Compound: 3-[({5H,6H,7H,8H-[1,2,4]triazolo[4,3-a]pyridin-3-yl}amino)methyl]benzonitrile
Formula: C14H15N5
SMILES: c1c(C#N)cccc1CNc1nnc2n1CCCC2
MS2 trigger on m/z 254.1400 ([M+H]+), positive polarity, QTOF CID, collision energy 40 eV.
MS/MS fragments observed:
STRONG: 116.0501 [C8H6N+], 137.0827 [C6H9N4+], 138.0904 [C6H10N4+]. MEDIUM: 89.0393 [C7H5+], 95.0611, 110.0610 [C4H6N4+], 123.0670 [C5H7N4+], 254.1409 [C14H16N5+].
